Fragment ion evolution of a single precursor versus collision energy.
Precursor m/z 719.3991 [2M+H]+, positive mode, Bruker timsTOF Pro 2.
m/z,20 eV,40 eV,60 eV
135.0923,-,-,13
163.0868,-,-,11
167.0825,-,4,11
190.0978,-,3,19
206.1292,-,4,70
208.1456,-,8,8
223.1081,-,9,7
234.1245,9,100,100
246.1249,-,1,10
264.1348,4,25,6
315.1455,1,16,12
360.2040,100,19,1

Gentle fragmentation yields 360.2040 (C18H26N5O3+) as the main ion, while stronger fragmentation makes 234.1245 (C12H16N3O2+) the main ion.
1. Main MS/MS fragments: 360.2040 C18H26N5O3+; 315.1455 C16H19N4O3+; 264.1348 C13H18N3O3+; 234.1245 C12H16N3O2+; 206.1292 C11H16N3O+; 190.0978 C10H12N3O+; 167.0825 C8H11N2O2+; 163.0868 C9H11N2O+
2. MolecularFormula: C18H25N5O3
3. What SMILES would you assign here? CCN1C(=O)CC(C(=O)Nc2c(C)noc2CC)C1c1cnn(C)c1C
